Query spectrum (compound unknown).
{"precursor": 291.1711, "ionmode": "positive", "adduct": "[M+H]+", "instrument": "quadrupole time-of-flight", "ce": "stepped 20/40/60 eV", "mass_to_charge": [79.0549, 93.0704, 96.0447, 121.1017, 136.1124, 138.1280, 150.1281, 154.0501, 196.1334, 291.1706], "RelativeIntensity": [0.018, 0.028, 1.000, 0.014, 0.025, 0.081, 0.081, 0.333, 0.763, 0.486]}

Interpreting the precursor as [M+H]+ gives M = 291.1711 - 1.0073, i.e. 290.1638 Da.
How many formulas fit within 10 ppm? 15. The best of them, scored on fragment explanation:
C13H23FN2O4 -1.2 ppm, 85%
C16H22N2O3 +2.7 ppm, 99%
C10H23N6O2P +6.2 ppm, 86%
C9H19FN8O2 +8.0 ppm, 85%
C13H26N2O3S -8.9 ppm, 85%
The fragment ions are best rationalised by C16H22N2O3 (delta +2.7 ppm, RDBE 7).
Observed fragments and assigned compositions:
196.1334 C11H18NO2+, loss of C5H5NO
154.0501 C7H8NO3+, loss of C9H15N
150.1281 C10H16N+, loss of C6H7NO3
138.1280 C9H16N+, loss of C7H7NO3
96.0447 C5H6NO+, loss of C11H17NO2
Fragment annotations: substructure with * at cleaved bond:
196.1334 *OCC(=O)N1CC2C3CCC(C3)C2C1
154.0501 *C(=O)COCc1ncc(C)o1
138.1280 *N1CC2C3CCC(C3)C2C1
96.0447 *Cc1ncc(C)o1
Pretty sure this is Cc1cnc(COCC(=O)N2CC3C4CCC(C4)C3C2)o1 - formula checks out as C16H22N2O3.
